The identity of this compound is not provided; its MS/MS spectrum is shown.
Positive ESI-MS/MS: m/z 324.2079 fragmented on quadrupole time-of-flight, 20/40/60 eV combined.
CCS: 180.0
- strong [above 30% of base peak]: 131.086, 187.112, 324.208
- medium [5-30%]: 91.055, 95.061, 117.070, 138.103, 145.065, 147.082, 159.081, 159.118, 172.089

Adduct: [M+H]+
Neutral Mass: 323.1998
Formula: C20H25N3O
Rdbe: 10
Smiles: c1cn2c(n1)CCC(NC1CCCOc3cc4c(cc31)CCC4)C2
